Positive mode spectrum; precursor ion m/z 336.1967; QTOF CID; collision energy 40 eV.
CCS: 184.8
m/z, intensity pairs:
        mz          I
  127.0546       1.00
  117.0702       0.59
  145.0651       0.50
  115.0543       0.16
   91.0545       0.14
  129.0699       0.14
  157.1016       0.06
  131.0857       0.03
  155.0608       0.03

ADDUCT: [M+H]+
DIAGNOSTIC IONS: 91.0545 = benzyl/tropylium
FORMULA: C22H25NO2
GROUPS: amide; benzene ring
SMILES: O=C(NCC1(c2ccccc2)CCOCC1)C1CC1c1ccccc1
